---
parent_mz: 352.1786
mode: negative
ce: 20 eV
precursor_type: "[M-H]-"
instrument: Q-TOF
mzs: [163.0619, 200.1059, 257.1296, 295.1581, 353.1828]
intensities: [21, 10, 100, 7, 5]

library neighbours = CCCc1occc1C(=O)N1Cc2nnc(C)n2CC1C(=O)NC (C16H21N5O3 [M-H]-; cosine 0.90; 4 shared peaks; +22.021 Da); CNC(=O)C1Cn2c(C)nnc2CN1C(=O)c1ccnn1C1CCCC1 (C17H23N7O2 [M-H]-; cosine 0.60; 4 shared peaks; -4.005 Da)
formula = C19H23N5O2
fragments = 295.1581 C17H19N4O-, 257.1296 C15H17N2O2-, 163.0619 C7H7N4O-
smiles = CNC(=O)C1Cn2c(C)nnc2CN1C(=O)c1ccc2c(c1)CCCC2
